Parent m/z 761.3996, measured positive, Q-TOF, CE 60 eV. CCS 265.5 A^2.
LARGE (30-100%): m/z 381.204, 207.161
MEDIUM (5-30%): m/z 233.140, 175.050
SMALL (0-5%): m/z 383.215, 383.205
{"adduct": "[2M+H]+", "formula": "C20H24N6O2", "precursor_ion": "C40H49N12O4+", "name": "7-methoxy-3-(4-{5H,6H,7H,8H-[1,2,4]triazolo[4,3-a]pyridin-3-yl}piperidine-1-carbonyl)-1H-indazole", "smiles": "C1(c2nnc3n2CCCC3)CCN(C(=O)c2n[nH]c3c(OC)cccc23)CC1"}
